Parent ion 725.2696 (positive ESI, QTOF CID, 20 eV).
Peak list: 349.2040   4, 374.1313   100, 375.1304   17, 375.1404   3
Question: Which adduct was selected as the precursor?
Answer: [2M+Na]+
Question: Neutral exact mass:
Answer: 351.1406
Question: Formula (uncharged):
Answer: C14H20F3N3O4
Question: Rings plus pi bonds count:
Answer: 5
